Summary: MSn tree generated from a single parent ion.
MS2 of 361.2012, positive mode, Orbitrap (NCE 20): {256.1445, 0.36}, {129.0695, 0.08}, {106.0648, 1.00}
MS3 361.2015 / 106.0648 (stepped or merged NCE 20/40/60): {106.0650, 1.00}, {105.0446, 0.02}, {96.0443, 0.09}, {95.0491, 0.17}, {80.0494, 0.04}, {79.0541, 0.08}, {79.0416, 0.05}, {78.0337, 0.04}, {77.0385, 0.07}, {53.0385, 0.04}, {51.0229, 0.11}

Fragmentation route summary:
C22H25N4O+, minus C15H17N3O gives C7H8N+
adduct	[M+H]+
formula	C22H24N4O
smiles	Cc1ccccc1C1(C(=O)Nc2ccn(CCc3ccncc3)n2)CCC1
